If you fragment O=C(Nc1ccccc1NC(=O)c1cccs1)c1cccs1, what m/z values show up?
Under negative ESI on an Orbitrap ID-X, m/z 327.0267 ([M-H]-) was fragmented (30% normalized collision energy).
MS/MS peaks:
Dominant: [243.0224 [C12H7N2O2S-]]
Intermediate: [82.9955 [C4H3S-],199.0326 [C11H7N2S-],327.0257 [C16H11N2O2S2-]]
